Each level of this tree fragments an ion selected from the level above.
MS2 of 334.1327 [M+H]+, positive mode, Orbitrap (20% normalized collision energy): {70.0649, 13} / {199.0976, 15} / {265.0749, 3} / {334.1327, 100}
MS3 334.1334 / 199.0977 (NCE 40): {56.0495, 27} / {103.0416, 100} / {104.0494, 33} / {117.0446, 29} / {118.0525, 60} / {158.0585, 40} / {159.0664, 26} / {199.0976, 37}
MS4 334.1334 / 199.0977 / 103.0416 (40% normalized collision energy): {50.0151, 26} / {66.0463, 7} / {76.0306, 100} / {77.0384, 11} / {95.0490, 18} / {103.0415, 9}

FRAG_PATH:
C15H20N5O2S+, minus C4H9NO2S gives C11H11N4+
Empirical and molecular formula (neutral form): C15H19N5O2S. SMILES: C=CCNc1n[nH]c(-c2cccc(S(=O)(=O)N3CCCC3)c2)n1.
